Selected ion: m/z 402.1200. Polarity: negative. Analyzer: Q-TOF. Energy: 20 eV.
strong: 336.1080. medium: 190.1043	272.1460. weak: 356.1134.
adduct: [M+HCOO]-
neutral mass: 357.1210
candidate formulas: C17H21F2NO3S (+2.2 ppm), C13H24ClNO8 (+7.7 ppm), C12H19F4N5OS (-8.0 ppm), C12H24NO9P (+8.2 ppm); 75 CHNOPSFCl formulas within 10 ppm
formula: C17H21F2NO3S
smiles: O=C(NCC1(c2c(F)cccc2F)CCCC1)C1CCS(=O)(=O)C1
